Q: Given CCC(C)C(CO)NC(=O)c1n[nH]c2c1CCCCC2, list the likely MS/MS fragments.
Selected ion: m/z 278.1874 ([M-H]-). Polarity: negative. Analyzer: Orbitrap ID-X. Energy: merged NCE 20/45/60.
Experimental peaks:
41.9979 19
135.0917 53
142.0863 6
260.1752 3
278.1861 100
